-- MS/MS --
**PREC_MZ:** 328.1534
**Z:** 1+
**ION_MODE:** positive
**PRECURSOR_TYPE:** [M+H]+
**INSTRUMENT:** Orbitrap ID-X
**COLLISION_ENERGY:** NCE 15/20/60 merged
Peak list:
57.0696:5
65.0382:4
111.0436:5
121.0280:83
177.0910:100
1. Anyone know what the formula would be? C19H21NO4
2. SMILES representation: COC(=O)c1ccccc1NC(=O)c1ccc(OCC(C)C)cc1
